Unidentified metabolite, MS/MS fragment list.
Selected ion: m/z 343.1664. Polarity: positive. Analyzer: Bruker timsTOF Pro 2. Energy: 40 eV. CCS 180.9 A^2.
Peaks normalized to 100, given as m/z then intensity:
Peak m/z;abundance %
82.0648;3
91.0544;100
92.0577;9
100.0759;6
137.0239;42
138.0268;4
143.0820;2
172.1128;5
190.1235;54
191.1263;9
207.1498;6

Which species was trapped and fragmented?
[M+H]+
What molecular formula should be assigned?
C19H22N2O4
Detected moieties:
amide, phenol, alcohol, tertiary amine, benzene ring, pyrrolidine
Compound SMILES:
O=C(NCC1CC(O)CN1Cc1ccccc1)c1ccc(O)cc1O
